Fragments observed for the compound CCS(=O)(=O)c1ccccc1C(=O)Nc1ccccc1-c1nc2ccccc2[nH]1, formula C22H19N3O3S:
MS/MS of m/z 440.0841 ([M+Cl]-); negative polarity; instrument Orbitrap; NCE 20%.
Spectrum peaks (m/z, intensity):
195.012	65	C9H7O3S-
208.087	286	C13H10N3-
234.066	76
404.107	999	C22H18N3O3S-
